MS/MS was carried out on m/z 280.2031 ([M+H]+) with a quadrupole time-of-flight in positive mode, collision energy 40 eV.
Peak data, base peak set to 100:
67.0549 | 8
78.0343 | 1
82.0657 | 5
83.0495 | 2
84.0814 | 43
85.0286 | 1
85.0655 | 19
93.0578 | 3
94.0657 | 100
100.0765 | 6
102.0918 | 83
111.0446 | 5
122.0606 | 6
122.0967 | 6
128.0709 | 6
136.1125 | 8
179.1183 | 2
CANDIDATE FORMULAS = C15H25N3O2 (+4.1 ppm), C12H29N3O2S (-8.0 ppm), C10H23F2N7 (-8.9 ppm); 9 CHNOPSFCl formulas within 10 ppm
FORMULA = C15H25N3O2
FRAGMENTS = 136.1125 C9H14N+, 128.0709 C6H10NO2+, 122.0967 C8H12N+, 102.0918 C5H12NO+, 94.0657 C6H8N+, 85.0655 C5H9O+, 84.0814 C5H10N+, 67.0549 C5H7+
RDBE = 5
SMILES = CC(CCc1cccn1C)NC(=O)N1CCCC1CO
NAME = 2-(hydroxymethyl)-N-[4-(1-methyl-1H-pyrrol-2-yl)butan-2-yl]pyrrolidine-1-carboxamide
